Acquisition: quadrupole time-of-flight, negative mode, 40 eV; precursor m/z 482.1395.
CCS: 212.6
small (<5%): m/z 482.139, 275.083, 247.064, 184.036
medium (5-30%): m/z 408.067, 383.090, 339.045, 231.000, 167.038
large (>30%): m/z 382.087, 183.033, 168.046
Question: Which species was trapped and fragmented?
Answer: [M-H]-
Question: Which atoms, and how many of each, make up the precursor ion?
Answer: C24H24N3O6S-
Question: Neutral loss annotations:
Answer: C5H8O2 (C5H8O2 (Boc group as isobutene + CO2)) to 382.087
Question: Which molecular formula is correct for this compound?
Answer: C24H25N3O6S
Question: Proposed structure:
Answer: CC(C)(C)OC(=O)NCCOc1cccc(NS(=O)(=O)c2ccc3c4c(cccc24)C(=O)N3)c1
